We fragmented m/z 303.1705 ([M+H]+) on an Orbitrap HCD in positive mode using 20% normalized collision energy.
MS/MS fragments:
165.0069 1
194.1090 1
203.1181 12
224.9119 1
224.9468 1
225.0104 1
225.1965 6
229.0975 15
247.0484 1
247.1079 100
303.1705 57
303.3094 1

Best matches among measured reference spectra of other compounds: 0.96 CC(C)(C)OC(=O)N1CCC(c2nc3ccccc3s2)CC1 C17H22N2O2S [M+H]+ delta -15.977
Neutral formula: C17H22N2O3
Can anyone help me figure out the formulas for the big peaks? 247.1079 C13H15N2O3+; 229.0975 C13H13N2O2+; 203.1181 C12H15N2O+
SMILES: CC(C)(C)OC(=O)N1CCC2(CC1)Cc1ncccc1C2=O
